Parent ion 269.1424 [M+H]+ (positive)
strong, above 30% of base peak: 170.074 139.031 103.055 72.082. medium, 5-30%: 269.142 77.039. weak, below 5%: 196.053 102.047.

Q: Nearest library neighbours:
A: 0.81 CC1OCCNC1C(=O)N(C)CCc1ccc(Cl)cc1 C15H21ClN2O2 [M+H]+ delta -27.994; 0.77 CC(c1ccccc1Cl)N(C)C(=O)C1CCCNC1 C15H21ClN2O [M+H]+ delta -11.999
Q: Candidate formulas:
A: C14H21ClN2O (+3.3 ppm), C13H21N2O2P (+3.9 ppm), C7H15F3N8 (-7.7 ppm), C10H25N2O2PS (-8.6 ppm); 17 CHNOPSFCl formulas within 10 ppm
Q: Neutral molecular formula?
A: C14H21ClN2O
Q: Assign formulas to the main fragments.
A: 170.074 C9H13ClN+, 139.031 C8H8Cl+, 72.082 C4H10N+
Q: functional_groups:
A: amide; primary amine; benzene ring; aryl chloride
Q: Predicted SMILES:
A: CC(C)C(N)C(=O)N(C)CCc1ccc(Cl)cc1
Q: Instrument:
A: Bruker timsTOF Pro 2
Q: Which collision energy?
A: stepped 20/40/60 eV
